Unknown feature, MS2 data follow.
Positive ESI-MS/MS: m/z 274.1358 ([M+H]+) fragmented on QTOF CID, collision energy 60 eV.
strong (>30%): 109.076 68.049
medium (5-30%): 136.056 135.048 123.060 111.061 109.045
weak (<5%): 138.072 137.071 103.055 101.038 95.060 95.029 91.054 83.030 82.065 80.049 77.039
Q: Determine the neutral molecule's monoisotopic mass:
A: 273.1277
Q: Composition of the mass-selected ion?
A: C15H17FN3O+
Q: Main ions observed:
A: 136.056 C8H7FN+; 135.048 C8H6FN+; 109.076 C6H9N2+; 109.045 C7H6F+; 68.049 C4H6N+
Q: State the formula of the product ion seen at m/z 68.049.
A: C4H6N+
Q: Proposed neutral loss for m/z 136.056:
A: C7H10N2O
Q: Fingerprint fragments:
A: 109.045 = fluorobenzyl; 91.054 = benzyl/tropylium
Q: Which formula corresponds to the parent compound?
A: C15H16FN3O
Q: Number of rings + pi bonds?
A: 9
Q: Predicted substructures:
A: amide; benzene ring; pyrazole; aryl fluoride
Q: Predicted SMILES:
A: Cc1n[nH]c(C)c1CC(=O)N1Cc2cccc(F)c2C1
Q: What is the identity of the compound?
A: 2-(3,5-dimethyl-1H-pyrazol-4-yl)-1-(4-fluoro-2,3-dihydro-1H-isoindol-2-yl)ethan-1-one
